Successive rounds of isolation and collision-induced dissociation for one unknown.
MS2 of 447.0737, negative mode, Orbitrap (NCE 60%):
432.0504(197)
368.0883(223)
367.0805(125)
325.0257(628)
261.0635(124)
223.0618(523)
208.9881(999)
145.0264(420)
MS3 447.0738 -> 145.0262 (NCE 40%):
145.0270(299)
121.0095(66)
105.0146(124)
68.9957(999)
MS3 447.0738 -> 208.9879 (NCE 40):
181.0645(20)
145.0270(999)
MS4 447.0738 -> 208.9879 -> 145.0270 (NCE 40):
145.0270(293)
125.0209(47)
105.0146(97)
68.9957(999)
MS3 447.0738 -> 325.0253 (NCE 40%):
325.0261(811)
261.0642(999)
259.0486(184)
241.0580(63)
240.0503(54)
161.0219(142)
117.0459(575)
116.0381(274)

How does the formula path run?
C20H14F3N4O3S- -(C13H10N4O3S)-> C7H4F3-
Precursor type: [M-H]-. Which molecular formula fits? C20H15F3N4O3S. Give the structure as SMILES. COc1ccc2nc(-c3ccc(NS(=O)(=O)c4cccc(C(F)(F)F)c4)cc3)cn2n1.
